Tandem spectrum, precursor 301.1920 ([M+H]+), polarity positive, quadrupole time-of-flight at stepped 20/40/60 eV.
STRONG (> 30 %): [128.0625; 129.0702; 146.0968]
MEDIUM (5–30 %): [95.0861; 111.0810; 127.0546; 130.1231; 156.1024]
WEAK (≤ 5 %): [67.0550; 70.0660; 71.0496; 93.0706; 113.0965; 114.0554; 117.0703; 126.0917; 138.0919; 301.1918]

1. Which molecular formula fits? C18H24N2O2
2. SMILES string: O=C(NCCC1CCCCO1)NC1C2Cc3ccccc3C21
